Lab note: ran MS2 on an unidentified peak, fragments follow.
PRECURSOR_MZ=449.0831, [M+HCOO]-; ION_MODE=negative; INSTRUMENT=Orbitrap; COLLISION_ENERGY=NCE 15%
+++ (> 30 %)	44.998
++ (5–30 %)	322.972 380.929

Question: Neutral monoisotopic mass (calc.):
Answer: 404.0848
Question: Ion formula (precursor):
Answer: C19H22BrN4O4-
Question: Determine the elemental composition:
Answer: C18H21BrN4O2
Question: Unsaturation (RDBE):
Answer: 10
Question: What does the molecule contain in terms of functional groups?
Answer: amide; benzene ring; imidazole; aryl bromide
Question: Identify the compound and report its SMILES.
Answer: CCC(=O)NCc1nc2c(n1C)CN(C(=O)c1cccc(Br)c1)CC2
Question: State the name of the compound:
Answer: N-{[5-(3-BROMOBENZOYL)-3-METHYL-3H,4H,5H,6H,7H-IMIDAZO[4,5-C]PYRIDIN-2-YL]METHYL}PROPANAMIDE
